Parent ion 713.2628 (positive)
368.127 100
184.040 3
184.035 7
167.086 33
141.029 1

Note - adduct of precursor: [2M+Na]+. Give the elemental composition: C22H19NO3. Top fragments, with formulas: 368.127 C22H19NNaO3+; 184.035 C9H7NNaO2+; 167.086 C13H11+. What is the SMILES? c1cccc(-c2ccc(COC(=O)c3cc4c([nH]c3=O)CCC4)cc2)c1. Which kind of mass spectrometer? Bruker timsTOF Pro 2. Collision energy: 60 eV. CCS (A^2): 257.1.
